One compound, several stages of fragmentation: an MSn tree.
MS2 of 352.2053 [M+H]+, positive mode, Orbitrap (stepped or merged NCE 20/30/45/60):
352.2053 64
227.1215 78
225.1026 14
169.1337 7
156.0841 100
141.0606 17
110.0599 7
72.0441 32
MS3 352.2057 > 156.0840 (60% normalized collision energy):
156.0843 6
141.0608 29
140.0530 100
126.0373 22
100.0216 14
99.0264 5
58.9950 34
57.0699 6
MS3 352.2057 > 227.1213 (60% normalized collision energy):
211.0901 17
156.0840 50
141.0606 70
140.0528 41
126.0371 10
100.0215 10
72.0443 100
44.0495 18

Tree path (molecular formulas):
C18H30N3O2S+ -(C10H16N2O2)-> C8H14NS+
C18H30N3O2S+ -(C7H11NO)-> C11H19N2OS+
Q: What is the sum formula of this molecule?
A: C18H29N3O2S
Q: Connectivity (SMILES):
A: CC(C)(C)c1csc(C2CN(C(=O)NC3CCCCC3)CCO2)n1
